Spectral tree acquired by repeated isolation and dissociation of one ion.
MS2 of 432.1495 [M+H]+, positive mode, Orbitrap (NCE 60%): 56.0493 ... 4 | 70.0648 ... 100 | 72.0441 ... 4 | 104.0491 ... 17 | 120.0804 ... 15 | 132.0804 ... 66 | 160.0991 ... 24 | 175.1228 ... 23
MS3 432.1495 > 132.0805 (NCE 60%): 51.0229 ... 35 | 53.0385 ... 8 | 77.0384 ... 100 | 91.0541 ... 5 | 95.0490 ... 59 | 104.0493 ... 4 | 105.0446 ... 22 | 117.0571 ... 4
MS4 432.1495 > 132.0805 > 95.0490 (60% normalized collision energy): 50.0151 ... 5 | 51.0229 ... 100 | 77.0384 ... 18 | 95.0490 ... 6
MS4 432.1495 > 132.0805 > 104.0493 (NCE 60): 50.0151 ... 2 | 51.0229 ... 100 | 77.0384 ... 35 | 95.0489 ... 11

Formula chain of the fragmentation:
C20H20F6N3O+ -(C11H10F6N2O)-> C9H10N+ -(C2H4)-> C7H6N+
FORMULA	C20H19F6N3O
SMILES	c1c(C(F)(F)F)cc(NC(=O)CN2CCN(c3ccccc3)CC2)cc1C(F)(F)F
